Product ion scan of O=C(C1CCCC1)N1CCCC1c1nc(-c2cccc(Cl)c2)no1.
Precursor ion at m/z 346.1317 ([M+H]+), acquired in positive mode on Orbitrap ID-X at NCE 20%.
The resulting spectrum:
69.070 (44, C5H9+), 70.065 (100, C4H8N+), 97.065 (28, C6H9O+), 166.123 (9, C10H16NO+), 250.074 (61, C12H13ClN3O+), 346.131 (15, C18H21ClN3O2+)
